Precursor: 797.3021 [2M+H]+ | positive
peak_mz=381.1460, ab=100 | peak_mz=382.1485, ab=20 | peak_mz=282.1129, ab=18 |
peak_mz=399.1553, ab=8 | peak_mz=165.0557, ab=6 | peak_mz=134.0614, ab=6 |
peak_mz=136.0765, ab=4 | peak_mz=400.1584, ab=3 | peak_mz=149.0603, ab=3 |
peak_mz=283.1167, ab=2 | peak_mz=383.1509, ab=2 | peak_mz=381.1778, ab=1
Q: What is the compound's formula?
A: C21H22N2O6
Q: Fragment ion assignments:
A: 399.1553 C21H23N2O6+, 165.0557 C9H9O3+, 149.0603 C9H9O2+, 136.0765 C8H10NO+, 134.0614 C8H8NO+
Q: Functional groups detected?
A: carboxylic acid, amide, lactam, methoxy, benzene ring
Q: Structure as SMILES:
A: COc1ccc(CNC(=O)C2CC(=O)N(c3ccccc3OC)C2)cc1C(=O)O
Q: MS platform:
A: Bruker timsTOF Pro 2
Q: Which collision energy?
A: 60 eV
Q: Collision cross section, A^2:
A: 268.8
